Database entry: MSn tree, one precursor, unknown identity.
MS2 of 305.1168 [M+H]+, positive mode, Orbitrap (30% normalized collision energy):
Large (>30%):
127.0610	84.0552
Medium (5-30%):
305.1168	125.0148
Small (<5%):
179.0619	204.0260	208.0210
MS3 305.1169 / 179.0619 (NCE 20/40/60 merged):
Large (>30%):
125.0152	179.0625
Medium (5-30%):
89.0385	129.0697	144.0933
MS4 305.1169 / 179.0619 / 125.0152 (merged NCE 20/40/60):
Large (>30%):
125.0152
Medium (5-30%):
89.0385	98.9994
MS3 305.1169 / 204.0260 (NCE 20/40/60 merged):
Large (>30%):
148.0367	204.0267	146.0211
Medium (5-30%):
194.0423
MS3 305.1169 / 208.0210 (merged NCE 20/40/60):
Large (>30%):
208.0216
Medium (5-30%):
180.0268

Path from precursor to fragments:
C15H18ClN4O+, minus C4H6N4O gives C11H12Cl+, minus C4H6 gives C7H6Cl+
formula: C15H17ClN4O
smiles: Cn1nncc1C(=O)NC(c1ccc(Cl)cc1)C1CCC1
